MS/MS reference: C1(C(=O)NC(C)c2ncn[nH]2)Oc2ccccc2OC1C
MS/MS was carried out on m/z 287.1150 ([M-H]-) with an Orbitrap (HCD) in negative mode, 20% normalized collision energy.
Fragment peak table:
big peaks (>30%):
111.0679 / 175.0406 / 179.0944 / 192.0673 / 287.1162
mid-size peaks (5-30%):
94.0412 / 108.0219 / 109.0295 / 149.0610 / 177.0791
